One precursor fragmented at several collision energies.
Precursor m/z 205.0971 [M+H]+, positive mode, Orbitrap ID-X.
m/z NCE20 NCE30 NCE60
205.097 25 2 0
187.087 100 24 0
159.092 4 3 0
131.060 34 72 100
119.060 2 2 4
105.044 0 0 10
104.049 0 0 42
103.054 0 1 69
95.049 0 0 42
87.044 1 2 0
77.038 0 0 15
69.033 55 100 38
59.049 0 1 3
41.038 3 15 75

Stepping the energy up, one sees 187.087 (C11H11N2O+) lose its lead to 131.060 (C8H7N2+).
{"fragments": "187.087 C11H11N2O+, 131.060 C8H7N2+, 77.038 C6H5+, 69.033 C4H5O+, 41.038 C3H5+", "formula": "C11H12N2O2", "smiles": "CC(Cn1ncc2ccccc21)C(=O)O"}
